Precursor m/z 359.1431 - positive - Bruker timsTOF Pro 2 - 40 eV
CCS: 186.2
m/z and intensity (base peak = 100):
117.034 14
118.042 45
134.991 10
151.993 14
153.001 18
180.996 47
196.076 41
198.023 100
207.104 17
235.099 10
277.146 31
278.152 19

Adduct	[M+H]+
Formula	C19H22N2O3S
Groups	amide; sulfonamide; benzene ring
Name	4-methyl-2-[3-(propan-2-yl)-2,3-dihydro-1H-indole-1-carbonyl]benzene-1-sulfonamide
Smiles	O=S(N)(=O)c1ccc(C)cc1C(=O)N1CC(C(C)C)c2ccccc21
